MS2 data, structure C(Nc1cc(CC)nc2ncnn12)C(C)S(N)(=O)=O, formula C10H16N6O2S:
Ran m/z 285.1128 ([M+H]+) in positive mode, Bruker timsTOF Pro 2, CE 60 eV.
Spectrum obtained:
strong (>30%): 96.056 123.067
medium (5-30%): 83.048 84.043 95.035 108.043 109.051 109.063 120.056 121.051 [C5H5N4+] 135.067 [C6H7N4+] 136.074 162.077 [C7H8N5+] 162.089 163.085
weak (<5%): 80.049
